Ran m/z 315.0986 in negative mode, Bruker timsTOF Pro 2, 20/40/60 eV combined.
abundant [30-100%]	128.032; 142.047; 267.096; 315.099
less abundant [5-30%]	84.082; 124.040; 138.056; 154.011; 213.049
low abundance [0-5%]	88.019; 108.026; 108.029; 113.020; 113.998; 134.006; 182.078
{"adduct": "[M-H]-", "formula": "C14H18F2N2O2S", "rdbe": "6", "smiles": "CCC(CSC)N(C)C(=O)C(=O)Nc1cc(F)cc(F)c1"}
